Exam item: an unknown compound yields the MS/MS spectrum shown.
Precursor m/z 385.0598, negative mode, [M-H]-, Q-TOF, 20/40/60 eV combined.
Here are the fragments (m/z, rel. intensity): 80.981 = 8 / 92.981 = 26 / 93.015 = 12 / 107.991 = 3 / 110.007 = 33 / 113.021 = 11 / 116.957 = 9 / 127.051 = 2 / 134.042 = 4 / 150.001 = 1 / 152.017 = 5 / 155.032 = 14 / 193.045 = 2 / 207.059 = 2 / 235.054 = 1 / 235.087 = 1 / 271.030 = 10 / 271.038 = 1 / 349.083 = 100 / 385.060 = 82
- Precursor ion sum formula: C17H16ClF2N2O2S-
- Peak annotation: 349.083 C17H15F2N2O2S-; 155.032 C8H5F2O-; 116.957 C4H2ClS-; 113.021 C6H3F2-; 110.007 C5H4NS-
- Neutral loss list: ClH (hydrogen chloride) to 349.083
- Elemental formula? C17H17ClF2N2O2S
- Identify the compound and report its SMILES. c1(F)cc(F)ccc1C1CN(CC(=O)NCc2ccc(Cl)s2)CCO1
